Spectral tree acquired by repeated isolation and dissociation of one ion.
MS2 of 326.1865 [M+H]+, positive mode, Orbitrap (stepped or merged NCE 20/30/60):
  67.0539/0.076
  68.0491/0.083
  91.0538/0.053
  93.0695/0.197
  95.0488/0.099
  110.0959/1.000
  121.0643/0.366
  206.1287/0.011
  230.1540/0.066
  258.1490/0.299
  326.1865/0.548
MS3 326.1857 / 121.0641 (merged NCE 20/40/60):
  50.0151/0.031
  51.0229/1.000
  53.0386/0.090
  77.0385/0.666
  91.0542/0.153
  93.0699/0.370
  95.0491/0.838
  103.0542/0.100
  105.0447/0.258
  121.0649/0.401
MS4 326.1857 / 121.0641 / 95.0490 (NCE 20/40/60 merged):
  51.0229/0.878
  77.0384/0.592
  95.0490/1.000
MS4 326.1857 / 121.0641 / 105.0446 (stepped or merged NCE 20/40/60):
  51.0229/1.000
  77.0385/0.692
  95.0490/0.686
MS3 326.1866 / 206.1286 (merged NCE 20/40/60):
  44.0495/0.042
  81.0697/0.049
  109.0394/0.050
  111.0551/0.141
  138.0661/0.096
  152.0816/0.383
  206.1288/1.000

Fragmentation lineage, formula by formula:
C19H24N3O2+, minus C11H15N3O gives C8H9O+, minus C2H2 gives C6H7O+
C19H24N3O2+, minus C8H8O gives C11H16N3O+
- Molecular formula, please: C19H23N3O2
- Translate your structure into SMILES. CC(Oc1ccccc1)C(=O)N1C2CCC1CC(n1cccn1)C2
